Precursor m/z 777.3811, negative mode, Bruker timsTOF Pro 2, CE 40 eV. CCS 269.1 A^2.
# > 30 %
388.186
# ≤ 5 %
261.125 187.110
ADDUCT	[2M-H]-
NEUTRAL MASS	389.1951
FORMULA	C20H27N3O5
PRECURSOR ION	C40H53N6O10-
GROUPS	carboxylic acid; amide; lactam; tertiary amine; benzene ring; morpholine
SMILES	CN(CC(=O)O)CC1CN(C(=O)C2CC(=O)N(Cc3ccccc3)C2)CCO1
